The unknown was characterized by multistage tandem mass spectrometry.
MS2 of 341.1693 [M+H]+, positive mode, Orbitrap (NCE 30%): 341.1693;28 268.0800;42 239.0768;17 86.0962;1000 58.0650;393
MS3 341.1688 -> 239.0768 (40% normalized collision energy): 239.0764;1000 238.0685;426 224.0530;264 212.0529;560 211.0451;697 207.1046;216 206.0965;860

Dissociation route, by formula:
C20H25N2OS+ -(C5H12NO)-> C15H13NS+
- Elemental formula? C20H24N2OS
- Molecule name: Propionylpromazine
- Tentative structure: CCC(=O)c1ccc2c(c1)N(CCCN(C)C)c1ccccc1S2
